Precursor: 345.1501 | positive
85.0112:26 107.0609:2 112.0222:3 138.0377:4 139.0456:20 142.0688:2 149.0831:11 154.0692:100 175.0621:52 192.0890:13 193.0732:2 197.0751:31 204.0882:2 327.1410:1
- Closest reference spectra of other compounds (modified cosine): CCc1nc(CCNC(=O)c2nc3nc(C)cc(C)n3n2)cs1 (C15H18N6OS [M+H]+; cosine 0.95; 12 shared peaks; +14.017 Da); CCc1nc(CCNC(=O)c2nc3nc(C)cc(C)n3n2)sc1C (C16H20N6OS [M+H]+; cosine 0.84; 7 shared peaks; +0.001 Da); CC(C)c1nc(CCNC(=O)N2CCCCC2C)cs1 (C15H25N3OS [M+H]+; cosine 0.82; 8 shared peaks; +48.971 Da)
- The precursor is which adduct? [M+H]+
- What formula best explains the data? C16H20N6OS
- What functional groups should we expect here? amide, thiazole, pyrimidine
- Suggested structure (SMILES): Cc1cc(C)n2nc(C(=O)NCCc3csc(C(C)C)n3)nc2n1
- Instrument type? Bruker timsTOF Pro 2
- Which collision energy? 40 eV
- Collision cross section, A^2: 184.7
